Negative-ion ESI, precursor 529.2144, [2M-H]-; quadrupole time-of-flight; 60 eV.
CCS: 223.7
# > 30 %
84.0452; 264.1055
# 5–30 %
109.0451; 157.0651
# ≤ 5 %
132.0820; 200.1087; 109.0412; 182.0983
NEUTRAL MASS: 265.1114
FORMULA: C14H16FNO3
PRECURSOR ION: C28H31F2N2O6-
SMILES: CC(Cc1ccccc1F)NC(=O)C1(C(=O)O)CC1
